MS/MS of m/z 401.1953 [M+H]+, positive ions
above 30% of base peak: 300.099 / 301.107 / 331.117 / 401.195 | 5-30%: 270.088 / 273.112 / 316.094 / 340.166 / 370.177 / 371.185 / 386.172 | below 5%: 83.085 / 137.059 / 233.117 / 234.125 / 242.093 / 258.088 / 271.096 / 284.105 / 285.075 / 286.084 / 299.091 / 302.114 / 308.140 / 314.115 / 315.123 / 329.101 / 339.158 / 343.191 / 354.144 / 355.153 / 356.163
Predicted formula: C23H28O6. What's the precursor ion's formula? C23H29O6+. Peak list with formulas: 331.117 C18H19O6+, 301.107 C17H17O5+, 300.099 C17H16O5+. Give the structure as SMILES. COc1cc2c(c(OC)c1OC)-c1c(cc3c(c1OC)OCO3)CC(C)C(C)C2. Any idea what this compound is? Schisandrin B. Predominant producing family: Schisandraceae. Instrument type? Orbitrap ID-X. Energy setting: 30% (normalized).
